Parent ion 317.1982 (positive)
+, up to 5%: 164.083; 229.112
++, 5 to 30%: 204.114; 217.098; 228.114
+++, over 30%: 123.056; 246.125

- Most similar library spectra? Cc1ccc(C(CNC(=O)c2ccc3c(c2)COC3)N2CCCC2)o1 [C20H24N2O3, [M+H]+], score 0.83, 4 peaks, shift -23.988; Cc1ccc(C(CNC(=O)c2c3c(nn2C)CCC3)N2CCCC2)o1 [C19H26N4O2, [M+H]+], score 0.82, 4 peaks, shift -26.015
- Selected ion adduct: [M+H]+
- Which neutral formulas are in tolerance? C16H29ClN2O2 (-2.6 ppm), C17H24N4O2 (+3.2 ppm), C11H26F2N4O4 (-4.1 ppm), C12H24F4N4O (+7.3 ppm); 19 CHNOPSFCl formulas within 10 ppm
- Which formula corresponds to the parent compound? C17H24N4O2
- What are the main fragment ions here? 246.125 C13H16N3O2+; 228.114 C13H14N3O+; 217.098 C12H13N2O2+; 204.114 C11H14N3O+; 164.083 C8H10N3O+; 123.056 C6H7N2O+
- Structural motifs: amide; tertiary amine; pyrrolidine; furan; pyrazole
- Best-matching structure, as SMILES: Cc1ccc(C(CNC(=O)c2nn(C)cc2C)N2CCCC2)o1
- Identify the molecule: 1,4-dimethyl-N-[2-(5-methylfuran-2-yl)-2-(pyrrolidin-1-yl)ethyl]-1H-pyrazole-3-carboxamide
- Instrument: Bruker timsTOF Pro 2
- Which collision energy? 20 eV
- Collision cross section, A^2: 178.5
